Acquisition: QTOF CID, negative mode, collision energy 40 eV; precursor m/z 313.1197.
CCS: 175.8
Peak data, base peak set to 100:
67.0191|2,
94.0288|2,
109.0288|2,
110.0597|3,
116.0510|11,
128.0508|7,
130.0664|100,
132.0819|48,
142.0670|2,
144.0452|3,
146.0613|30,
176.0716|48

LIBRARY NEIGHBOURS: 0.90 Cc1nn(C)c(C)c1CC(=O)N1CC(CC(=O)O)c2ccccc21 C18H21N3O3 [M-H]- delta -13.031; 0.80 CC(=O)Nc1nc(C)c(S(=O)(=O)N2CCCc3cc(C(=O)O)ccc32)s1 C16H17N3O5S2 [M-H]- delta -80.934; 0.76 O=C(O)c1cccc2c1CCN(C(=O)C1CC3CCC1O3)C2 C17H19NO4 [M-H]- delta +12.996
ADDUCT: [M-H]-
NEUTRAL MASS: 314.1267
FORMULA: C17H18N2O4
FRAGMENTS: 176.0716 C10H10NO2-; 132.0819 C9H10N-; 130.0664 C9H8N-
SMILES: Cc1noc(C)c1CC(=O)N1CC(CC(=O)O)c2ccccc21
